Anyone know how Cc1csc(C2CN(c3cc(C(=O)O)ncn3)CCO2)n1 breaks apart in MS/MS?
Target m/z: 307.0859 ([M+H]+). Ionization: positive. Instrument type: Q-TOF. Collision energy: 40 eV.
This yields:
164.083	100	C8H10N3O+
135.056	91	C7H7N2O+
100.022	73	C4H6NS+
192.060	58
122.072	39	C6H8N3+
234.071	30
150.068	22	C7H8N3O+
263.097	21	C12H15N4OS+
124.022	21	C6H6NS+
95.061	20
107.061	17
179.065	16
126.038	15	C6H8NS+
136.053	14
108.057	13	C5H6N3+
167.065	12	C8H11N2S+
206.076	12
151.033	11	C7H7N2S+
141.025	11
120.056	10	C6H6N3+
Ion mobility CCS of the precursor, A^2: 166.3
